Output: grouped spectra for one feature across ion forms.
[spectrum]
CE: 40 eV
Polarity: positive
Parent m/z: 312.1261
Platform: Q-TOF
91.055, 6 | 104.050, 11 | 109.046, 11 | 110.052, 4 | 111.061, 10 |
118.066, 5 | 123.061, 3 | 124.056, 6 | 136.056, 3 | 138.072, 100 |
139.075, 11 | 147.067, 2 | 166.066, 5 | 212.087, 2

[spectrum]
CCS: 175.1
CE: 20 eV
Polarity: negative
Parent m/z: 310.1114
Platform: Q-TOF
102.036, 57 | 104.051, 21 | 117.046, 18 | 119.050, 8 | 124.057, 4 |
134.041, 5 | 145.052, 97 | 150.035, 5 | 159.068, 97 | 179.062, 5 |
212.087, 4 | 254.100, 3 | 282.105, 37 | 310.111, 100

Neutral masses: 311.1188 from 312.1261 as [M+H]+, 311.1187 from 310.1114 as [M-H]-.
Formula	C16H14FN5O
Fragments	from the [M+H]+ precursor, 138.072 C8H9FN+; 124.056 C7H7FN+; 111.061 C7H8F+; 109.046 C7H6F+; 91.055 C7H7+
Smiles	Cc1ccc(F)cc1NC(=O)Cn1nnc(-c2ccccc2)n1
